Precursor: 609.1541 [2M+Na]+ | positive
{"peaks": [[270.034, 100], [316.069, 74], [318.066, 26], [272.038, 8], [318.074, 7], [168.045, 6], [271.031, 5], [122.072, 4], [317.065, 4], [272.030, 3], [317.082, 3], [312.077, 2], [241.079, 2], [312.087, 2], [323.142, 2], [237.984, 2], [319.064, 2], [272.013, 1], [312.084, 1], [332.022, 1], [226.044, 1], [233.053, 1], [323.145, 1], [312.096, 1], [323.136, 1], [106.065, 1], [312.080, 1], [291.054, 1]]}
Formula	C15H16ClNO3
Rdbe	8
Smiles	O=C(NCC(CO)C1CC1)c1oc2ccccc2c1Cl
Instrument	Bruker timsTOF Pro 2
Collision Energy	60 eV
Ccs	243.4
